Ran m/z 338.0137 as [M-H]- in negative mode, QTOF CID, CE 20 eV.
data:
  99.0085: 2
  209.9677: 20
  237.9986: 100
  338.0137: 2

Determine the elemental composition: C13H14BrN3O3
Any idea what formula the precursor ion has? C13H13BrN3O3-
Assign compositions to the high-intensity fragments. 237.9986 C9H9BrN3-, 209.9677 C7H5BrN3-
Can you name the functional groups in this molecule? carboxylic acid, amide, benzene ring, imidazole, aryl bromide
Enter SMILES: CCn1c(NC(=O)CCC(=O)O)nc2ccc(Br)cc21
